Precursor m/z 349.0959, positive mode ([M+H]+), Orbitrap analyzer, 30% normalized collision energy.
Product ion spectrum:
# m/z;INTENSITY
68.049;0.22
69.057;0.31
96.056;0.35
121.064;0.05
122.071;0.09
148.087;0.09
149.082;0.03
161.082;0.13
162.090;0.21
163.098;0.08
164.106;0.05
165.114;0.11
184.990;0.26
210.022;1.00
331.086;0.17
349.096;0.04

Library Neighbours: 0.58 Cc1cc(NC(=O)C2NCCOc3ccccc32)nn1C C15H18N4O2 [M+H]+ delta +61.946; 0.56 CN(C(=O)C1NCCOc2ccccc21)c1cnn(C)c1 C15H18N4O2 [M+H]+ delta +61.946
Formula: C15H16N4O4S
Fragments: 331.086 C15H15N4O3S+, 210.022 C9H8NO3S+, 184.990 C7H5O4S+, 162.090 C8H10N4+, 161.082 C8H9N4+, 96.056 C4H6N3+, 69.057 C4H7N+, 68.049 C4H6N+
Neutral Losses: H2O (water) to 331.086
Smiles: O=C(O)c1ccccc1S(=O)(=O)N1CCN(c2cnccn2)CC1
